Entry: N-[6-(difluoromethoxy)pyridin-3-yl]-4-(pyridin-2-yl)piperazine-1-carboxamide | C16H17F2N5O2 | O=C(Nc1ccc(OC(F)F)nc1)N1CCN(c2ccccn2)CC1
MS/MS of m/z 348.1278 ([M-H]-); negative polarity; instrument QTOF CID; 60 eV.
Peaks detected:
65.013,14.7 "C3HN2-"
91.029,56.1 "C5H3N2-"
93.043,22.3
98.008,5.2
117.007,26.7
121.065,14.1
135.019,100.0 "C6H3N2O2-"
154.030,45.1 "C7H5FNO2-"
154.034,24.8
